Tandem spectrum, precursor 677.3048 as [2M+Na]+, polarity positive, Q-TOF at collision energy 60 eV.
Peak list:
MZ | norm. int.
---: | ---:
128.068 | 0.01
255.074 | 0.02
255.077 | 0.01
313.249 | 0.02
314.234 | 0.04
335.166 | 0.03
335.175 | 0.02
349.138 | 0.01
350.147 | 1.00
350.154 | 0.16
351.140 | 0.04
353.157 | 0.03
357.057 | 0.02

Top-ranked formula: C18H21N3O3
Give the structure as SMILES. CCN(CC)C(=O)c1cccc(NC(=O)c2ccc(OC)nc2)c1
